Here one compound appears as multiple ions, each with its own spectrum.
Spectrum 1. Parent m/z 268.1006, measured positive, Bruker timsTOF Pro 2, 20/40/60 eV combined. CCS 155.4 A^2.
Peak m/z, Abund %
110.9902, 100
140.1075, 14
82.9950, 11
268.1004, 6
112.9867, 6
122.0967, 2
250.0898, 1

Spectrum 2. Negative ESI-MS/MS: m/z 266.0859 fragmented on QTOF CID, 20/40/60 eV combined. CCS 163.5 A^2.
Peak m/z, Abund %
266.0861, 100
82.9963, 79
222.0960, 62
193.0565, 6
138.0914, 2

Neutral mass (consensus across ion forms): 267.0933 from 268.1006 as [M+H]+; 267.0932 from 266.0859 as [M-H]-
Q: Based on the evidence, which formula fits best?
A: C13H17NO3S
Q: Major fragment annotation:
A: from the [M+H]+ precursor, 140.1075 C8H14NO+; 110.9902 C5H3OS+; 82.9950 C4H3S+
Q: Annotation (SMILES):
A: c1sccc1C(=O)N1CCCCC1CCC(=O)O
